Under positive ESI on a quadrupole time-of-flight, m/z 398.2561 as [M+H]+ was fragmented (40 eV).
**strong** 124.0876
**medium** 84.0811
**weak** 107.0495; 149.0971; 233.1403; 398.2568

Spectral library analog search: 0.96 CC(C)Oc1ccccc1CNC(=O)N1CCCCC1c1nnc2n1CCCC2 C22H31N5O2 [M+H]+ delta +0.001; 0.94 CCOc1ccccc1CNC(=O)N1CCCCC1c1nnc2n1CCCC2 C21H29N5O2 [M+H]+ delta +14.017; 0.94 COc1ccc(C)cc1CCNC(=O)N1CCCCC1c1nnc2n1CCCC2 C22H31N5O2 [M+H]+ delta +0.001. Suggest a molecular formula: C22H31N5O2. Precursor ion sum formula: C22H32N5O2+. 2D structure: CCCOc1ccc(CNC(=O)N2CCCCC2c2nnc3n2CCCC3)cc1.
